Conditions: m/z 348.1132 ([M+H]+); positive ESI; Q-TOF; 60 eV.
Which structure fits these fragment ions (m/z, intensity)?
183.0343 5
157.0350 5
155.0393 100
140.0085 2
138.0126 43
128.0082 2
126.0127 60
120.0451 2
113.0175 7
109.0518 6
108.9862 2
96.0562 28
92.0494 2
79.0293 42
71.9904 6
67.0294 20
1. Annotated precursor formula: C15H18N5O3S+
2. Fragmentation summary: 155.0393 C5H7N4S+; 138.0126 C5H4N3S+; 126.0127 C4H4N3S+
3. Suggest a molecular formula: C15H17N5O3S
4. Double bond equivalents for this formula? 10
5. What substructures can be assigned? amide; aniline nitrogen; thioether; benzene ring; pyrimidine
6. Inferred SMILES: n1c(N)cc(N)nc1SCC(=O)Nc1ccc2c(c1)OCCCO2
